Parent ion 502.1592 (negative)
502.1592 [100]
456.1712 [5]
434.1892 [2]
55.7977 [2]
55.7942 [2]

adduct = [M-H]-
formula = C26H20F3N7O
instrument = Orbitrap ID-X
collision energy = 20% (normalized)
